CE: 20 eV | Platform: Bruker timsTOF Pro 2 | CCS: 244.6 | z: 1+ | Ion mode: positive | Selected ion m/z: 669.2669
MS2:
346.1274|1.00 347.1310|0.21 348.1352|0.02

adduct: [2M+Na]+
formula: C17H17N5O2
